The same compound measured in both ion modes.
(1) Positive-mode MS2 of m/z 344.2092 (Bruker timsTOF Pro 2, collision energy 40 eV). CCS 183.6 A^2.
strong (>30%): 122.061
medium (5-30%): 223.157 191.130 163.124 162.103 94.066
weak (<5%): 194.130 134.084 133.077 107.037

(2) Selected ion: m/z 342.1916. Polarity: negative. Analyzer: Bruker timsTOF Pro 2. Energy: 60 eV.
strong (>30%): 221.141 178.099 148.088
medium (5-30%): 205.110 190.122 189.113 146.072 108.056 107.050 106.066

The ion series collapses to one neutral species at 343.2019 from 344.2092 as [M+H]+, 343.1989 from 342.1916 as [M-H]-.
formula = C18H25N5O2
fragments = from the [M-H]- precursor, 221.141 C11H17N4O-, 190.122 C12H16NO-, 178.099 C9H12N3O-, 148.088 C8H10N3-, 146.072 C8H8N3-
name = 5-[(3R,4R)-4-cyclopropyl-1-(2-ethyl-1H-pyrrole-3-carbonyl)pyrrolidin-3-yl]-3-(methoxymethyl)-1H-1,2,4-triazole
smiles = CCc1[nH]ccc1C(=O)N1CC(c2nc(COC)n[nH]2)C(C2CC2)C1
